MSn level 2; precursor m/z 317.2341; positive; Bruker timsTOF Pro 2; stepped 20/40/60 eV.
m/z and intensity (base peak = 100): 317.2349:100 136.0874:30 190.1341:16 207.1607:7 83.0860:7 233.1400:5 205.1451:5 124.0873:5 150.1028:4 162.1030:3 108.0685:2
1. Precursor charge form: [M+H]+
2. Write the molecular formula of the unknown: C18H28N4O
3. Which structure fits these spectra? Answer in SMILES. CCc1cc(N2CCC(NC(=O)C(C)(C)C3CC3)CC2)ncn1
